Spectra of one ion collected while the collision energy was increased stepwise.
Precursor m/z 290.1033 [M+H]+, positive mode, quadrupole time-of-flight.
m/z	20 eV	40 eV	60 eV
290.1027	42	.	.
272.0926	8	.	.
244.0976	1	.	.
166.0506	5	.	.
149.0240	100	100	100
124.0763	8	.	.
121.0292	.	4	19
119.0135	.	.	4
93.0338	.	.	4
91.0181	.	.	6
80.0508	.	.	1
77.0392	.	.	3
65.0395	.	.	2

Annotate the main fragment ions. 149.0240 C8H5O3+; 121.0292 C7H5O2+
Which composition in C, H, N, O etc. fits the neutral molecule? C15H15NO5
What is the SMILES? C1C(C(=O)O)C2CCC1N2C(=O)c1cccc2c1OCO2
